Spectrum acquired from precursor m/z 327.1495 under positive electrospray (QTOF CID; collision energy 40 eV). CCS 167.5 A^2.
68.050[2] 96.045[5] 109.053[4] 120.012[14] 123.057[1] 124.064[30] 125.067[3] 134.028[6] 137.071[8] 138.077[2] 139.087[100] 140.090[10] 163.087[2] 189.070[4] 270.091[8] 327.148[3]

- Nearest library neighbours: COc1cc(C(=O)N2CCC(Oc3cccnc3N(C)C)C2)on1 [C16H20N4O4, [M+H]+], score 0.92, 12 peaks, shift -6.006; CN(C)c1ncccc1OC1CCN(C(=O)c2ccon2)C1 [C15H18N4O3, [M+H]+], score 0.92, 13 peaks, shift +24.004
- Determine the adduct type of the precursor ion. [M+H]+
- Possible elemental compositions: C22H18N2O (+1.0 ppm), C14H22N4O3S (+2.9 ppm), C20H23O2P (-4.1 ppm), C13H25Cl2FN4 (-5.5 ppm); 42 CHNOPSFCl formulas within 10 ppm
- Elemental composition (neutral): C14H22N4O3S
- What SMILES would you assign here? C1(Oc2cccnc2N(C)C)CCN(S(=O)(=O)N2CCC2)C1
